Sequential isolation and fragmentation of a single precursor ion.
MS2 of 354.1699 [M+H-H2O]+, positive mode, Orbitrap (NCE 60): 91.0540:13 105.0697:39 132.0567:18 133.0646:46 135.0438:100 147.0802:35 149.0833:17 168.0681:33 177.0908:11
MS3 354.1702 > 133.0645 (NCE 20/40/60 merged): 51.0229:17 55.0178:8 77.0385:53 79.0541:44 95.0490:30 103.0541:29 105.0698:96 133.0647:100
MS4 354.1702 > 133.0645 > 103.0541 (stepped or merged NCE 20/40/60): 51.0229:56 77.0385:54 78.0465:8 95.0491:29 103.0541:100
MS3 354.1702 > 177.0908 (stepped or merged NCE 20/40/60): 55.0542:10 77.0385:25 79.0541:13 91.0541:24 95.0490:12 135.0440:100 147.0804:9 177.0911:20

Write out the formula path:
C21H24NO4+ -(C12H15NO3)-> C9H9O+ -(CH2O)-> C8H7+
C21H24NO4+ -(C10H11NO2)-> C11H13O2+
1. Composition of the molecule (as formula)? C21H25NO5
2. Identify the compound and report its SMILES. CC1(C)Cc2cccc(OCC(=O)NCC3(O)CCCc4occc43)c2O1
